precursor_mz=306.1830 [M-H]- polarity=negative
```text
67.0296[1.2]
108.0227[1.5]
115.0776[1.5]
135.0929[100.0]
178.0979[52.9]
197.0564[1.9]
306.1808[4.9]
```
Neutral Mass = 307.1896
Formula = C16H25N3O3
Fragments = 178.0979 C9H12N3O-, 135.0929 C8H11N2-
Smiles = CCC(CC)(CNC(=O)c1ccn(C2CCCC2)n1)C(=O)O
Instrument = Bruker timsTOF Pro 2
Collision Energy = 40 eV
Ccs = 181.4
